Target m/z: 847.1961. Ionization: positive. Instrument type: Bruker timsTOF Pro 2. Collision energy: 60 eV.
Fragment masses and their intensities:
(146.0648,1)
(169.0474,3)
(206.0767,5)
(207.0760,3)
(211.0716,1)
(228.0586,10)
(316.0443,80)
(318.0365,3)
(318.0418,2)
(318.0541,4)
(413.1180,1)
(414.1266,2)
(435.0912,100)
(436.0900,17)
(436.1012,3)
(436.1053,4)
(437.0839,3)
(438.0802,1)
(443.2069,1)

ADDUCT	[2M+Na]+
FORMULA	C20H20N4O2S2
SMILES	CSCCC(NS(=O)(=O)c1cccc2ccccc12)c1nnc2ccccn12
NAME	N-[3-(methylsulfanyl)-1-{[1,2,4]triazolo[4,3-a]pyridin-3-yl}propyl]naphthalene-1-sulfonamide
